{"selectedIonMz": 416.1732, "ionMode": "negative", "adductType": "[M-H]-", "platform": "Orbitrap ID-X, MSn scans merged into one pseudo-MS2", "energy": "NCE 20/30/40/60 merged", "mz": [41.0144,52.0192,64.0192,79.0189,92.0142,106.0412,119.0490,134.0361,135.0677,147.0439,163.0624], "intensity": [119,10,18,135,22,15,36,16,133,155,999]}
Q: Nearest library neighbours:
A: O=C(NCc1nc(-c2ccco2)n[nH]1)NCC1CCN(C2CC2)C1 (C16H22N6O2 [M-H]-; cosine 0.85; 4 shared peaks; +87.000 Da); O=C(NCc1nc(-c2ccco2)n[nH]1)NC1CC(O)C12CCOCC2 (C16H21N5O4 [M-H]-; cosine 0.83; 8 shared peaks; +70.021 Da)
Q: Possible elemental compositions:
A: C17H37Cl2N3S2 (-0.3 ppm), C14H25FN9O3P (+0.7 ppm), C23H23N5O3 (+0.9 ppm), C11H26F2N9O4P (-2.1 ppm), C19H27F3N3O2P (+2.8 ppm); 55 CHNOPSFCl formulas within 5 ppm
Q: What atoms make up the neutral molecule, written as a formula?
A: C23H23N5O3
Q: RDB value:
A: 15
Q: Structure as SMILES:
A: COc1ccc(C(NC(=O)NCc2nc(-c3ccco3)n[nH]2)c2ccc(C)cc2)cc1
